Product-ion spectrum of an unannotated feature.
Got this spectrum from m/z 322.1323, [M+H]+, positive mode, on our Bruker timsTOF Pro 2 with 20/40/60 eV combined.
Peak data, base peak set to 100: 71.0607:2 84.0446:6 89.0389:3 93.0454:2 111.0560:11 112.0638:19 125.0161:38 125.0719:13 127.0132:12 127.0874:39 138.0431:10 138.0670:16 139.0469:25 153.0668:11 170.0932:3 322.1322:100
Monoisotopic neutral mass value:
321.1244
Give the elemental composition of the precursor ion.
C16H21ClN3O2+
Which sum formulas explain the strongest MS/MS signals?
127.0874 C6H11N2O+, 125.0161 C7H6Cl+, 112.0638 C5H8N2O+
Fragment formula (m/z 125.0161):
C7H6Cl+
The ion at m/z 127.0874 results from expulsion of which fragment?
C10H10ClNO
Is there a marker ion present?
125.0161 = chlorobenzyl
Formula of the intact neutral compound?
C16H20ClN3O2
Rings/DBs:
8
Key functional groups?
amide, methoxy, benzene ring, pyrazole, aryl chloride
2D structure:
COc1c(C(=O)NC(C)Cc2ccccc2Cl)c(C)nn1C
Identify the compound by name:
N-[1-(2-chlorophenyl)propan-2-yl]-5-methoxy-1,3-dimethyl-1H-pyrazole-4-carboxamide
